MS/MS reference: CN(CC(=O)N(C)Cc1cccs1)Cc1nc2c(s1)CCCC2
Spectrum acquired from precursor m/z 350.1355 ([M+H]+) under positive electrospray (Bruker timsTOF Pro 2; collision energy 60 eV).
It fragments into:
Mass = 77.039; 91.055; 94.066; 97.011; 111.027; 118.066; 119.073; 152.053
Relative = 6; 7; 4; 41; 21; 7; 6; 100
Ion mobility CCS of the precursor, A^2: 182.5
